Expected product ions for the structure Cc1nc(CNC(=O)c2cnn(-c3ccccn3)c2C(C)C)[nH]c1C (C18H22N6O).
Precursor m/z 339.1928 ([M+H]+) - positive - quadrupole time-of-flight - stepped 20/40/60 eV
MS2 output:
78.034 0.134 [C5H4N+], 109.076 0.305 [C6H9N2+], 143.072 0.064, 146.075 0.046, 159.092 0.045, 169.076 0.044 [C11H9N2+], 170.073 0.051 [C10H8N3+], 171.080 0.048, 186.103 0.126 [C11H12N3+], 214.098 1.000 [C12H12N3O+], 231.125 0.209 [C12H15N4O+], 339.193 0.370 [C18H23N6O+]
CCS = 190.3
